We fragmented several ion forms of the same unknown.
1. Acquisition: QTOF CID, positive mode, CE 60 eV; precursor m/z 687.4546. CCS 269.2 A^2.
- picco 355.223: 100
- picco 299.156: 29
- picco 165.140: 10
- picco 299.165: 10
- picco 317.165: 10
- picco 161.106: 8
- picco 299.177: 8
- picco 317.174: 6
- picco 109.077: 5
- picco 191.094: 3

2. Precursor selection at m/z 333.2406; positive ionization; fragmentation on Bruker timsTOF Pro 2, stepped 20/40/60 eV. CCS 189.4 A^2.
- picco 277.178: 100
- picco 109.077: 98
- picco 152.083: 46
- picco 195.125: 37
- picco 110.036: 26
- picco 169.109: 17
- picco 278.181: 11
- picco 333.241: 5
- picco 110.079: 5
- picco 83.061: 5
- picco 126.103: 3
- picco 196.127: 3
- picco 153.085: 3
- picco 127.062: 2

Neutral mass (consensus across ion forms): 332.2327 from 687.4546 as [2M+Na]+, 332.2333 from 333.2406 as [M+H]+
Formula: C17H28N6O
Fragments: from the [M+H]+ precursor, 277.178 C13H21N6O+; 195.125 C9H15N4O+; 152.083 C7H10N3O+; 110.036 C4H4N3O+; 109.077 C6H9N2+
Smiles: CCCn1cc(NC(=O)NC(C)c2cn(C(C)(C)C)nc2C)cn1
Name: 1-[1-(1-tert-butyl-3-methyl-1H-pyrazol-4-yl)ethyl]-3-(1-propyl-1H-pyrazol-4-yl)urea
